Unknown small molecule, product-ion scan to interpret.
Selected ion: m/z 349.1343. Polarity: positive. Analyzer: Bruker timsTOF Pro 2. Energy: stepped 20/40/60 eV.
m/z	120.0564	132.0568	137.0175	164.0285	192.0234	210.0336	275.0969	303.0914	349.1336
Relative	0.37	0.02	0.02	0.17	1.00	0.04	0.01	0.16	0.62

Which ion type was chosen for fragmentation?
[M+H]+
Molecular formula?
C16H20N4O3S
Structure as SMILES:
CCOC(=O)C1CCCN(C(=O)c2csc(-c3cnn(C)c3)n2)C1
